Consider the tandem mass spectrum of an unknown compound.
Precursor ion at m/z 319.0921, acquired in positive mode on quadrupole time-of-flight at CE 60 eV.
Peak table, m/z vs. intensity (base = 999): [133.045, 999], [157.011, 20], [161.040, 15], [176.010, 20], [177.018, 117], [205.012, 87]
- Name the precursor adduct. [M+H]+
- Based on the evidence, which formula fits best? C16H15FN2O2S
- SMILES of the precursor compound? NC(=O)C1CCN(C(=O)c2sccc2-c2ccc(F)cc2)C1
